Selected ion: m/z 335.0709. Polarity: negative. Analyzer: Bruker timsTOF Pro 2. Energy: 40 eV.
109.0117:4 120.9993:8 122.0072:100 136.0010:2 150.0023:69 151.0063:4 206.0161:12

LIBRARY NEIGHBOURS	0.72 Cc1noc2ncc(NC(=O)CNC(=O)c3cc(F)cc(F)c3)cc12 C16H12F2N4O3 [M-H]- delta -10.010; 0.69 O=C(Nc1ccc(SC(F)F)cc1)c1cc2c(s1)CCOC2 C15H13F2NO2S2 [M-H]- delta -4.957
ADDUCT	[M-H]-
CANDIDATE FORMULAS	C15H16N2O5S (+0.5 ppm), C21H14F2S (-0.7 ppm), C15H14ClFN4O2 (-2.2 ppm), C12H20N2O5S2 (-9.5 ppm); 103 CHNOPSFCl formulas within 10 ppm
FORMULA	C15H16N2O5S
FRAGMENTS	206.0161 C9H6N2O2S-, 150.0023 C7H4NOS-, 122.0072 C6H4NS-, 120.9993 C6H3NS-
RDBE	9
SMILES	O=C(O)CN(C(=O)c1ncoc1-c1cccs1)C1CCOCC1
